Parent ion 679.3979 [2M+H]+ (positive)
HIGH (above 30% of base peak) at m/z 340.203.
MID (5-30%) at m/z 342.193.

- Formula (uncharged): C20H25N3O2
- MS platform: Bruker timsTOF Pro 2
- Collision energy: 20 eV
- CCS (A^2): 251.2
